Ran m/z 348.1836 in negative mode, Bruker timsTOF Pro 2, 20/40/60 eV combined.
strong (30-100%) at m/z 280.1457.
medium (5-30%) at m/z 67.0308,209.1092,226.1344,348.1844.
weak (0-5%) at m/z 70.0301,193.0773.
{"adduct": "[M-H]-", "neutral_mass": "349.1903", "candidate_formulas": "C20H23N5O (+1.8 ppm), C16H28FNO6 (+2.3 ppm), C17H29F2NO2S (+6.2 ppm), C9H25F2N7O5 (+6.7 ppm); 29 CHNOPSFCl formulas within 10 ppm", "formula": "C20H23N5O", "smiles": "O=C(CCn1ccnc1)N1CCCCC1c1nc(-c2ccccc2)c[nH]1"}
